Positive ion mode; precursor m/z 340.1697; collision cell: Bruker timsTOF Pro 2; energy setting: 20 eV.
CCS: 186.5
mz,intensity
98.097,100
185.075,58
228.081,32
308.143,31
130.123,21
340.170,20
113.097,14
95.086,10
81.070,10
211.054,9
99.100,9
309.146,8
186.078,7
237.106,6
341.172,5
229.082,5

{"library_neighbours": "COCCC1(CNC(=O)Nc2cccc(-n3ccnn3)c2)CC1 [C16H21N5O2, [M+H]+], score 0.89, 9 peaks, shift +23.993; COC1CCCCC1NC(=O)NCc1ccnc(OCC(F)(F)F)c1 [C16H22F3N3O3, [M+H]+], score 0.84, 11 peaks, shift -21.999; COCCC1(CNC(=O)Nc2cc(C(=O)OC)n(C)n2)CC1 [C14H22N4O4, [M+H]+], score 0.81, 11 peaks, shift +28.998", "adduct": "[M+H]+", "formula": "C16H25N3O3S", "smiles": "CCNC(=O)c1cc(NC(=O)NCC2(CCOC)CC2)c(C)s1"}
